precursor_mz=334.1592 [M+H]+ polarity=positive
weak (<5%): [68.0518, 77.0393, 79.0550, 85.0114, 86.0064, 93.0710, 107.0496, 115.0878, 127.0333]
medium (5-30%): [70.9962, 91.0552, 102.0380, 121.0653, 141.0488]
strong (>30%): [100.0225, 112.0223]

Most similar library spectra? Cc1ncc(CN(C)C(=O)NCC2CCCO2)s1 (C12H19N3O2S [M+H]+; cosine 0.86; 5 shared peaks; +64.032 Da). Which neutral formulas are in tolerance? C8H25FN7O2PS (+2.1 ppm), C17H23N3O2S (+2.5 ppm), C11H25F2N3O4S (-4.4 ppm), C19H24ClNO2 (+7.1 ppm); 48 CHNOPSFCl formulas within 10 ppm. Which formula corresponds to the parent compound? C17H23N3O2S. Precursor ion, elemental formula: C17H24N3O2S+. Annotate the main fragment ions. 112.0223 C5H6NS+; 100.0225 C4H6NS+; 91.0552 C7H7+. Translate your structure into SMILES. Cc1ccc(OCC(C)NC(=O)N(C)Cc2cnc(C)s2)cc1. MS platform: Bruker timsTOF Pro 2. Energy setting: 60 eV. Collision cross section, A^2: 173.3.
